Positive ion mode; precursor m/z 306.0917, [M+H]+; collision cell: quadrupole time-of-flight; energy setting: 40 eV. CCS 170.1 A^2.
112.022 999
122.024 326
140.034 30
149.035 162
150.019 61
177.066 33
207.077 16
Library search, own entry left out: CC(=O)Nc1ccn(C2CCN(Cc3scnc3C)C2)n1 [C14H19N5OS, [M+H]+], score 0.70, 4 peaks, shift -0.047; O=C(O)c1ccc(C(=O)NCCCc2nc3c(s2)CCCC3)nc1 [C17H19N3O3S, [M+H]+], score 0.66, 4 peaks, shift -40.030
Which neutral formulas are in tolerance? C11H22ClF2NS2 (-2.0 ppm), C14H15N3O3S (+3.3 ppm), C10H19F3NO2PS (+5.9 ppm); 54 CHNOPSFCl formulas within 10 ppm
Top-ranked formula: C14H15N3O3S
What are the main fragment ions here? 177.066 C9H9N2O2+; 150.019 C7H4NO3+; 149.035 C7H5N2O2+; 122.024 C6H4NO2+; 112.022 C5H6NS+
Functional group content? carboxylic acid, amide, pyridine, thiazole
2D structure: CCN(CCc1nccs1)C(=O)c1ccc(C(=O)O)cn1
